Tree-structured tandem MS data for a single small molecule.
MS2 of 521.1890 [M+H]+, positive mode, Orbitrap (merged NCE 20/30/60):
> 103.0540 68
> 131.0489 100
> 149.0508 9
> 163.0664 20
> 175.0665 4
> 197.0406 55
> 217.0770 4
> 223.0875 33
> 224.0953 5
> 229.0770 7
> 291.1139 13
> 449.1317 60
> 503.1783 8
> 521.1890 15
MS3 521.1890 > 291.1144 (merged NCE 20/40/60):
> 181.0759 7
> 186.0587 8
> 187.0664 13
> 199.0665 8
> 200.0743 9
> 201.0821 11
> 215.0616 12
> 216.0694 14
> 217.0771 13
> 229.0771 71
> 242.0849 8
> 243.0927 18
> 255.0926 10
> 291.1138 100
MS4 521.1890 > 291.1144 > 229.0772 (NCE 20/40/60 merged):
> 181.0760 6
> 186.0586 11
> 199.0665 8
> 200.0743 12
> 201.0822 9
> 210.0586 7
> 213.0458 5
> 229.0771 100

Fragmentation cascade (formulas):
C26H28F3N2O6+ -(C11H12F2O3)-> C15H16FN2O3+ -(C2H6O2)-> C13H10FN2O+
1. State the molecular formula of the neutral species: C26H27F3N2O6
2. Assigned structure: CC(C)(CO)c1cc2cc(NC(=O)C3(c4ccc5c(c4)OC(F)(F)O5)CC3)c(F)cc2n1CC(O)CO
3. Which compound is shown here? Tezacaftor
